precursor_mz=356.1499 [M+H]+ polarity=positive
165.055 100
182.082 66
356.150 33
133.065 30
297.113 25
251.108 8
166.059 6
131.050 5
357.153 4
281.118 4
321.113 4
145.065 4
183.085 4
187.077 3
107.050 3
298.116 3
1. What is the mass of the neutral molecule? 355.1420
2. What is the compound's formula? C20H21NO5
3. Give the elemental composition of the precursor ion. C20H22NO5+
4. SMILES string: c12ccccc1C(CC(=O)NCc1cccc(OCC(=O)O)c1)CCO2
5. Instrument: Bruker timsTOF Pro 2
6. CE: 20 eV
7. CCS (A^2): 180.6
